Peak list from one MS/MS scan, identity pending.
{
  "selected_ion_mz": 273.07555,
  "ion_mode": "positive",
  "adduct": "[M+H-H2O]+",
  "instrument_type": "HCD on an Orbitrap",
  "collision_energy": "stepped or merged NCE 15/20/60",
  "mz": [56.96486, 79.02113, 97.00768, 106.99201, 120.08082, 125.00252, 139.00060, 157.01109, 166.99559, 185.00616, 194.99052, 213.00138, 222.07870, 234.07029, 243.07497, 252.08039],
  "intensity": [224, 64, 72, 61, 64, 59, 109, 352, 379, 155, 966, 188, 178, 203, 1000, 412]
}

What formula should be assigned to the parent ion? C15H13O5+
Fragmentation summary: 125.00252 C9HO+, 97.00768 C8H+
How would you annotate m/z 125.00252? C9HO+
Product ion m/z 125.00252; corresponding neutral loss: C6H12O4
Which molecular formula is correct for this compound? C15H14O6
How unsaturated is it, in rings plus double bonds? 9
Chemotaxonomic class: Flavans
In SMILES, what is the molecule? Oc1cc(O)c2c(c1)OC(c1ccc(O)c(O)c1)C(O)C2
Has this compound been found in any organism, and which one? Camellia sinensis, Vitis vinifera, Malus pumila, Malus domestica, among others
